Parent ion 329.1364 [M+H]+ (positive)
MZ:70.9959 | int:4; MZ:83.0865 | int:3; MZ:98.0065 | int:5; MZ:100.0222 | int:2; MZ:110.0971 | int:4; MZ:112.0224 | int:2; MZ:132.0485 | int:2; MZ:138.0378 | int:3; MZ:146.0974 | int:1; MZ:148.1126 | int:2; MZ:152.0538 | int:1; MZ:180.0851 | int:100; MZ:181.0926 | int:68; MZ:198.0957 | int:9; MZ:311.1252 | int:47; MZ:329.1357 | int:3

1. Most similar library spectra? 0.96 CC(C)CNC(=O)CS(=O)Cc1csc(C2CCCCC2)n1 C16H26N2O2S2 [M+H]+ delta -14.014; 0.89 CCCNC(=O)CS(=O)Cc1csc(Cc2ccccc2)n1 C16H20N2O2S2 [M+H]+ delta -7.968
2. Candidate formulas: C12H17FN6O4 (-1.2 ppm), C15H21F5S (+2.2 ppm), C15H16N6O3 (+2.2 ppm), C14H21ClN4O3 (-3.3 ppm), C15H24N2O2S2 (+3.7 ppm); 58 CHNOPSFCl formulas within 10 ppm
3. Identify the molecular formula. C15H24N2O2S2
4. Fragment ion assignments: 311.1252 C15H23N2OS2+; 181.0926 C10H15NS+; 180.0851 C10H14NS+
5. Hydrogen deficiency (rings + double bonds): 5
6. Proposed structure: C(CC)NC(=O)CS(=O)Cc1csc(C2CCCCC2)n1
7. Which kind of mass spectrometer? Bruker timsTOF Pro 2
8. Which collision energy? stepped 20/40/60 eV
9. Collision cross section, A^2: 175.4
